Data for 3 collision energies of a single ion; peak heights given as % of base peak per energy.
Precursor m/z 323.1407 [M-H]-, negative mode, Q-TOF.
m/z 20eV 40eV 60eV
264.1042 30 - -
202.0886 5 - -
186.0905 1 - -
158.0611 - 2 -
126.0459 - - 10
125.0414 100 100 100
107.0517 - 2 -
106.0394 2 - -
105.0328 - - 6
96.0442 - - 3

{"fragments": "264.1042 C14H15FNO3-, 125.0414 C7H6FO-", "formula": "C16H21FN2O4", "smiles": "Cc1ccc(F)c(OCC(=O)N2CCCC(O)(CC(N)=O)C2)c1"}
